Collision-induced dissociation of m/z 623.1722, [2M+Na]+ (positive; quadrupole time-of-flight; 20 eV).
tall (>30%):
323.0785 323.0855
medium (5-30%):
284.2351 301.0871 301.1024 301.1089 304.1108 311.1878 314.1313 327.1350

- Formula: C16H13FN2O3
